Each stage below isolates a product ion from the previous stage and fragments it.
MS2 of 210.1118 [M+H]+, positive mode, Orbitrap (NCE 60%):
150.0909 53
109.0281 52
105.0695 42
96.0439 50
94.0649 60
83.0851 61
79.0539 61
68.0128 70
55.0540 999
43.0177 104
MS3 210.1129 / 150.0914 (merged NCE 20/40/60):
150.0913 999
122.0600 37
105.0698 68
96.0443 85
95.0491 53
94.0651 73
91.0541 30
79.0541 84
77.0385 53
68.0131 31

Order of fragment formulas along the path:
C11H16NO3+, minus C2H4O2 gives C9H12NO+
1. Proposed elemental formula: C11H15NO3
2. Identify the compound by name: 3-cyclohexyl-5-methyl-1,2-oxazole-4-carboxylic acid
3. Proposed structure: Cc1onc(C2CCCCC2)c1C(=O)O
